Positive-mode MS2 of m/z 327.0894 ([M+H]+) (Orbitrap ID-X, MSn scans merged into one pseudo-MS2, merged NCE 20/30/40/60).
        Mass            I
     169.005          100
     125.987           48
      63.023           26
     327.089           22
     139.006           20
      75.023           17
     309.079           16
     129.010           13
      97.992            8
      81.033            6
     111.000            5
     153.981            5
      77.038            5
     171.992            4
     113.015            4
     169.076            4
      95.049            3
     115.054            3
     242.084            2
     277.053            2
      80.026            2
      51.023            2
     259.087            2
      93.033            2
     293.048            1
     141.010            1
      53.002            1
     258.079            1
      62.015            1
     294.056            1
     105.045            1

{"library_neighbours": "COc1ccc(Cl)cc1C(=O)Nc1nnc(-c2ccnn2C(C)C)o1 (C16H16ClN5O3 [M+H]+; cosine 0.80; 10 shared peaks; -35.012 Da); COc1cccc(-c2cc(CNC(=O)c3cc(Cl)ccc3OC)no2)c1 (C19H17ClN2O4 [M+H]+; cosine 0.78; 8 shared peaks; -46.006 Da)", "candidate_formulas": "C10H16ClF5N2O2 (+0.2 ppm), C18H15ClN2O2 (-0.3 ppm), C12H16F2O8 (+2.5 ppm), C10H18F4O5S (+3.1 ppm); 36 CHNOPSFCl formulas within 5 ppm", "formula": "C18H15ClN2O2", "fragments": "309.079 C18H14ClN2O+, 169.005 C8H6ClO2+, 153.981 C7H3ClO2+, 129.010 C6H6ClO+, 125.987 C6H3ClO+, 111.000 C6H4Cl+, 97.992 C5H3Cl+, 75.023 C6H3+", "diagnostic_ions": "77.038 = phenyl", "groups": "amide; methoxy; benzene ring; pyridine; aryl chloride", "smiles": "COc1ccc(Cl)cc1C(=O)Nc1cccc2ccc(C)nc12"}
